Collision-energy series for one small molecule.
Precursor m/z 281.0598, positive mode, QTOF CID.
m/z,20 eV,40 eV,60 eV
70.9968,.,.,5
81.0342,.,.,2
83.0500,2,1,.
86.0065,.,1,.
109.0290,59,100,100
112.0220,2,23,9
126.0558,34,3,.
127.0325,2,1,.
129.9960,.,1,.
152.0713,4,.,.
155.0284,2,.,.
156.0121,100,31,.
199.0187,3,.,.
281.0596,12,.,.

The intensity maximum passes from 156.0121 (C6H6NO2S+) at low energy to 109.0290 (C6H5O2+) at high energy.
adduct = [M+H]+
fragments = 156.0121 C6H6NO2S+, 126.0558 C6H8NO2+, 112.0220 C5H6NS+, 109.0290 C6H5O2+
formula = C12H12N2O4S
smiles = c1nc(C(C)NC(=O)c2ccc(C)o2)sc1C(=O)O
name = 2-{1-[(5-methylfuran-2-yl)formamido]ethyl}-1,3-thiazole-5-carboxylic acid
